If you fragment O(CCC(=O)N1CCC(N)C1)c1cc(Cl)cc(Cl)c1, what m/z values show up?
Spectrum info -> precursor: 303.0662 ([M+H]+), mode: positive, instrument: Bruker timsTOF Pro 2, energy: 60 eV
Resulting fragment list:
(70.0659;40)  (74.0161;23)  (78.0361;30)  (85.0401;102)  (87.0933;36)  (95.0613;84)  (108.9852;465)  (110.9999;283)  (112.0080;23)  (141.1006;31)  (144.9614;999)  (146.9778;29)  (172.9674;165)  (174.9731;59)
Ion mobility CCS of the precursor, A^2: 173.3
